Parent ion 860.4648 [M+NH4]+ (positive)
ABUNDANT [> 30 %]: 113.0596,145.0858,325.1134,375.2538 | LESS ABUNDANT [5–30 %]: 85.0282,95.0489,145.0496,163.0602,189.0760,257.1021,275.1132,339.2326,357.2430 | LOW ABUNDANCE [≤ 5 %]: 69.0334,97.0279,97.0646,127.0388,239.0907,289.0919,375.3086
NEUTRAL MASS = 842.4300
FORMULA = C42H66O17
FRAGMENTS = 375.2538 C23H35O4+, 357.2430 C23H33O3+, 325.1134 C12H21O10+, 163.0602 C6H11O5+, 145.0858 C7H13O3+, 145.0496 C6H9O4+, 113.0596 C6H9O2+, 95.0489 C6H7O+
NP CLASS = Terpenoids; Steroids; Cardenolides
GROUPS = lactone; alcohol; methoxy; glycoside; steroid-type tetracycle
SMILES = COC1CC(OC2CCC3(C)C(CCC4C3CCC3(C)C(C5=CC(=O)OC5)CCC43O)C2)OC(C)C1OC1OC(COC2OC(CO)C(O)C(O)C2O)C(O)C(O)C1O
NAME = Echujin
MAIN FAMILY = Apocynaceae
INSTRUMENT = Orbitrap ID-X
COLLISION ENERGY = 20% (normalized)
